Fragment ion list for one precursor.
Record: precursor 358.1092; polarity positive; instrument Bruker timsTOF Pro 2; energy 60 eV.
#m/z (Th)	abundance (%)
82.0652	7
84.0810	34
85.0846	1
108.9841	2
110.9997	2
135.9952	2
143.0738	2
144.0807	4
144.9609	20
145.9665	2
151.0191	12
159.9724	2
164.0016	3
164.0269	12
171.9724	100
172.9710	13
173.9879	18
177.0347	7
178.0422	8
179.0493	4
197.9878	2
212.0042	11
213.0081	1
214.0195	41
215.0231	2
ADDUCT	[M+H]+
NEUTRAL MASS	357.1011
PRECURSOR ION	C16H22Cl2N3O2+
FRAGMENTS	214.0195 C10H10Cl2N+; 173.9879 C7H6Cl2N+; 171.9724 C7H4Cl2N+; 144.9609 C6H3Cl2+; 84.0810 C5H10N+
FORMULA	C16H21Cl2N3O2
RDBE	7
GROUPS	alcohol; aniline nitrogen; urea; benzene ring; pyrrolidine; aryl chloride
SMILES	CC1(O)CCN(C(=O)NC2CCN(c3ccc(Cl)cc3Cl)C2)C1
